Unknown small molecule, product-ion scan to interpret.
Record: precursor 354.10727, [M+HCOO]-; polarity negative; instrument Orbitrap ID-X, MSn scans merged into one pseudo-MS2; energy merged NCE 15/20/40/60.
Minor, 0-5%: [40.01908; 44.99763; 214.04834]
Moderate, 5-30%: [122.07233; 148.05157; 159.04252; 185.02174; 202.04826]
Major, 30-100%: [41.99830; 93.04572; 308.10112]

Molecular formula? C15H14F3N3O. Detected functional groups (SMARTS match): amide; benzene ring; imidazole; trifluoromethyl. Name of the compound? 1-{1H,4H,5H,6H,7H-IMIDAZO[4,5-C]PYRIDIN-5-YL}-2-[3-(TRIFLUOROMETHYL)PHENYL]ETHAN-1-ONE. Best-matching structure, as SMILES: FC(F)(F)c1cccc(CC(=O)N2CCc3nc[nH]c3C2)c1.
